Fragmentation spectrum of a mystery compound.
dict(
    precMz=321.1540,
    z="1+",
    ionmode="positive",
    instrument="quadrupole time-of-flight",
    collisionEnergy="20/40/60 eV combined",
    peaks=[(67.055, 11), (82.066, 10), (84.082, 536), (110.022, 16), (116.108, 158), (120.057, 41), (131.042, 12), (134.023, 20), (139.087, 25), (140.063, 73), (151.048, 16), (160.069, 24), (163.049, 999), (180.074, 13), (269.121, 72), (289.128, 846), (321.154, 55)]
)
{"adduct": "[M+H]+", "neutral_mass": "320.1460", "formula": "C13H19F3N4O2", "rdbe": "5", "smiles": "COC1(CNC(=O)NCc2cn(C)nc2C(F)(F)F)CCC1"}
